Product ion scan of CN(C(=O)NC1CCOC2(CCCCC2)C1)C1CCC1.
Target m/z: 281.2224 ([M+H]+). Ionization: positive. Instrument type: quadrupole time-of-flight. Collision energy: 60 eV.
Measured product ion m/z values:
{"peaks": {"67.055": [0.29, "C5H7+"], "77.039": [1.00, "C6H5+"], "79.055": [0.73, "C6H7+"], "81.071": [0.61, "C6H9+"], "84.081": [0.25, "C5H10N+"], "91.055": [0.68, "C7H7+"], "93.070": [0.48, "C7H9+"], "107.086": [0.19, "C8H11+"]}}
